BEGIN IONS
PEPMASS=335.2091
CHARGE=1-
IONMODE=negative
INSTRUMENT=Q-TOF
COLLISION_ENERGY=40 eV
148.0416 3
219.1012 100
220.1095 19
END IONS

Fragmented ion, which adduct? [M-H]-
Which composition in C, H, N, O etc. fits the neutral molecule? C17H28N4O3
Candidate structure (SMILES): COCCN1CCCN(C(=O)NCC2CCC(C#N)CC2)CC1=O
